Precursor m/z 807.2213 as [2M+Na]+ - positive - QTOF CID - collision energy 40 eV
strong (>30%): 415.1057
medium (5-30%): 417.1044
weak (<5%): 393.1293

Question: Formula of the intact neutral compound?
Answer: C17H20N4O5S
Question: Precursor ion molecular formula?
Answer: C34H40N8NaO10S2+
